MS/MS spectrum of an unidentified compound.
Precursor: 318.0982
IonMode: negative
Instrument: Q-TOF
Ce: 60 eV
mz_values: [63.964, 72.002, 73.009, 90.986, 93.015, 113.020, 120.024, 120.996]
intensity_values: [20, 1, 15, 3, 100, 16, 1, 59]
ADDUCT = [M-H]-
FORMULA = C14H19F2NO3S
SMILES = CC(C)(C)C(NS(=O)(=O)C1COC1)c1ccc(F)cc1F
